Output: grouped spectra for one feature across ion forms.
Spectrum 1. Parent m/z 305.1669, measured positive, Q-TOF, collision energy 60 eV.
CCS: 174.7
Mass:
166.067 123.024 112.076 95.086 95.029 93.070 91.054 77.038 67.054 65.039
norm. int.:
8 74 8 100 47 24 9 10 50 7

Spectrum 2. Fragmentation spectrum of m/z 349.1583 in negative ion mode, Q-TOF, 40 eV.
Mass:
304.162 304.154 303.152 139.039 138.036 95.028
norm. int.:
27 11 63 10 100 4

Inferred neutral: 304.1596 from 305.1669 as [M+H]+; 304.1601 from 349.1583 as [M+HCOO]-
FORMULA	C17H21FN2O2
FRAGMENTS	from the [M+H]+ precursor, 123.024 C7H4FO+, 95.086 C7H11+, 95.029 C6H4F+, 93.070 C7H9+, 67.054 C5H7+
SMILES	CC1(C(=O)NCCNC(=O)c2ccc(F)cc2)CC=CCC1
